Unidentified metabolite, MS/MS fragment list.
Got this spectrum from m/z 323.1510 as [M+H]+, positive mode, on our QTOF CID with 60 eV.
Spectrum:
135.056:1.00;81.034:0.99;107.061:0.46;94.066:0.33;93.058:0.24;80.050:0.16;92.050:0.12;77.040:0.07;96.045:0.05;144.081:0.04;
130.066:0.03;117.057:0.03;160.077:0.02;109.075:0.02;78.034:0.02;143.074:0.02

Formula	C18H18N4O2
Smiles	O=C(c1n[nH]c2c1CCC2)N(Cc1cccnc1)Cc1ccco1
